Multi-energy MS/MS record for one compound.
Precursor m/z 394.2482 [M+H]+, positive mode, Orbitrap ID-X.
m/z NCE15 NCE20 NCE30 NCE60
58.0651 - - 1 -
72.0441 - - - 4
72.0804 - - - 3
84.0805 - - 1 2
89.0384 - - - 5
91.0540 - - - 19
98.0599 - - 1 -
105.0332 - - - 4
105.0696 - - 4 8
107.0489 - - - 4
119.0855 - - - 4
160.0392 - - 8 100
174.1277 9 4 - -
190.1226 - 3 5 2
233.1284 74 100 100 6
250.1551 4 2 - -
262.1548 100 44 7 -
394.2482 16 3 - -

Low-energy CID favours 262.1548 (C14H20N3O2+), whereas high-energy CID favours 160.0392 (C9H6NO2+).
1. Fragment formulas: 262.1548 C14H20N3O2+; 233.1284 C13H17N2O2+; 160.0392 C9H6NO2+; 91.0540 C7H7+
2. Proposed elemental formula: C24H31N3O2
3. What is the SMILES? CCN(CC)C(=O)c1ccc(CNC(=O)N2CC(C)(C)C2c2ccccc2)cc1
